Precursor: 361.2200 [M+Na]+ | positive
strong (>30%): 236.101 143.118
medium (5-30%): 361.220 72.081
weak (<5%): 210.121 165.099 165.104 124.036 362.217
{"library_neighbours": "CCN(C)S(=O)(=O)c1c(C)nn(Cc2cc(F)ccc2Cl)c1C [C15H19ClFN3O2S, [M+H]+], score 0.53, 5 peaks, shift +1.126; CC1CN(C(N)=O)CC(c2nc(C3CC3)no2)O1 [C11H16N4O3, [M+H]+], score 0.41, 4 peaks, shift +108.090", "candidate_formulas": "C10H27FN10O2 (+1.6 ppm), C17H30N4O3 (-3.0 ppm), C13H26N10O (+4.9 ppm); 18 CHNOPSFCl formulas within 10 ppm", "formula": "C17H30N4O3", "fragments": "236.101 C9H15N3NaO3+, 210.121 C8H17N3NaO2+, 165.099 C7H14N2NaO+, 143.118 C7H15N2O+, 72.081 C4H10N+", "groups": "amide; imide; tertiary amine; urea", "smiles": "CC(C)NC(=O)CN(C)CC(=O)NC(=O)NCCC1=CCCCC1", "name": "2-{[2-({[2-(cyclohex-1-en-1-yl)ethyl]carbamoyl}amino)-2-oxoethyl](methyl)amino}-N-(propan-2-yl)acetamide", "instrument": "Bruker timsTOF Pro 2", "collision_energy": "stepped 20/40/60 eV", "ccs": "197.4"}
